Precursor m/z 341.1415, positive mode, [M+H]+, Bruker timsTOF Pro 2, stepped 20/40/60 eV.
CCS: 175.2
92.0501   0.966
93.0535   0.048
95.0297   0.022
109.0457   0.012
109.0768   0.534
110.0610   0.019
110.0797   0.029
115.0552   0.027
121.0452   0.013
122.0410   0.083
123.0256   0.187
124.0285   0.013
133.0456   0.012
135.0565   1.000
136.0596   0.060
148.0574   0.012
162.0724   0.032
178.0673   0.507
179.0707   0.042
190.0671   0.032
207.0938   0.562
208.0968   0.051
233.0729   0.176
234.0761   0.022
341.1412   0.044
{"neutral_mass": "340.1336", "formula": "C18H17FN4O2", "precursor_ion": "C18H18FN4O2+", "smiles": "O=C(NCCc1coc(-c2ccc(F)cc2)n1)NCc1ccccn1"}
